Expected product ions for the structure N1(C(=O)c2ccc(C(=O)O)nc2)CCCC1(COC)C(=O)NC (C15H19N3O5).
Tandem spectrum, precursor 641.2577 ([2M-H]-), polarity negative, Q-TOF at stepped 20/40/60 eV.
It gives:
78.035 49 C5H4N-
122.025 404 C6H4NO2-
276.136 36 C14H18N3O3-
320.126 999 C15H18N3O5-
